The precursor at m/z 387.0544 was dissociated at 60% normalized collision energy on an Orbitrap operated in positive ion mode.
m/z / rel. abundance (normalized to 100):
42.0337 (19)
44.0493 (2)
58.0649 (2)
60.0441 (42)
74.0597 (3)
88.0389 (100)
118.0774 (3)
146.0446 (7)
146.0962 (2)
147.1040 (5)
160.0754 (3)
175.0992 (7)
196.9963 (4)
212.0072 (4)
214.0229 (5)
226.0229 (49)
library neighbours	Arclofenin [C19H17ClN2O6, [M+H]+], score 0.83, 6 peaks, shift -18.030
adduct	[M+H]+
neutral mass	386.0477
formula	C15H19BrN2O5
fragments	226.0229 C10H13BrN+; 88.0389 C3H6NO2+; 60.0441 C2H6NO+
groups	carboxylic acid; amide; tertiary amine; benzene ring; aryl bromide
smiles	Cc1cc(C)c(NC(=O)CN(CC(=O)O)CC(=O)O)c(C)c1Br
name	Mebrofenin
